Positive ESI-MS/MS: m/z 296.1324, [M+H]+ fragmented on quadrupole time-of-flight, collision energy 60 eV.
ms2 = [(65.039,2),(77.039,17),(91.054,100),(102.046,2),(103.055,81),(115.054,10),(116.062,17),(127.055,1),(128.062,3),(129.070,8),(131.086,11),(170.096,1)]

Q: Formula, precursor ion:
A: C15H22NO3S+
Q: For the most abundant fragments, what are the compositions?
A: 131.086 C10H11+, 129.070 C10H9+, 128.062 C10H8+, 116.062 C9H8+, 115.054 C9H7+, 103.055 C8H7+, 91.054 C7H7+, 77.039 C6H5+
Q: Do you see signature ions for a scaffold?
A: 77.039 = phenyl
Q: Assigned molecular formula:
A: C15H21NO3S
Q: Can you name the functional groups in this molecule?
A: amide, benzene ring
Q: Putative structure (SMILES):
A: CS(=O)(=O)CCCNC(=O)C1(c2ccccc2)CCC1
Q: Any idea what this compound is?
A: N-(3-methanesulfonylpropyl)-1-phenylcyclobutane-1-carboxamide
